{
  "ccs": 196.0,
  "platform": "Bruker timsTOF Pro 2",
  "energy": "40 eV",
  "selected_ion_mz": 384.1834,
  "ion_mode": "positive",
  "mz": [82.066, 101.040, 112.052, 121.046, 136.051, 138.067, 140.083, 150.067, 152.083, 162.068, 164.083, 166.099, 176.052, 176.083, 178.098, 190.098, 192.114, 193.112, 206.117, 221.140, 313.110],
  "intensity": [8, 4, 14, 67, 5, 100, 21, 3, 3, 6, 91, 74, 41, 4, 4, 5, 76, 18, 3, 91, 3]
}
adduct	[M+H]+
formula	C20H22FN5O2
groups	tertiary amine; aniline nitrogen; benzene ring; piperazine; pyrimidine; aryl fluoride
smiles	CCOc1ccnc(N2CCN(Cc3ncc(-c4ccccc4F)o3)CC2)n1
